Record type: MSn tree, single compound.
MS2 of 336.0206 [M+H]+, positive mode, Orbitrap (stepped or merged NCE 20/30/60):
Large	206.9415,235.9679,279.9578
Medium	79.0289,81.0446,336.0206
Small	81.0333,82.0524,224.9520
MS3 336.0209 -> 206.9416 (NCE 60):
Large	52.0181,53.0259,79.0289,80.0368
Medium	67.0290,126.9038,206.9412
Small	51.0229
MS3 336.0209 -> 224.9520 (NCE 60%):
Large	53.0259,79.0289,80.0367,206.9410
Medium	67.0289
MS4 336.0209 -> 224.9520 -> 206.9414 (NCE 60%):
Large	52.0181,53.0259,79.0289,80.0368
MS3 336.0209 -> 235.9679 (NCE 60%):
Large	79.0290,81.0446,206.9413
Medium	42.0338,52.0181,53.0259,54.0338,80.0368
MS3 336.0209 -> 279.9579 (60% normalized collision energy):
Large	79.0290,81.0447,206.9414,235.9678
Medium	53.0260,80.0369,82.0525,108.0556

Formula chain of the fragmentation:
C10H15IN3O2+ -(C6H11NO2)-> C4H4IN2+
C10H15IN3O2+ -(C5H8O2)-> C5H7IN3+
C10H15IN3O2+ -(C4H8)-> C6H7IN3O2+
Give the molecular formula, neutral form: C10H14IN3O2. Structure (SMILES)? CC(C)(C)OC(=O)N1Cc2[nH]nc(I)c2C1.
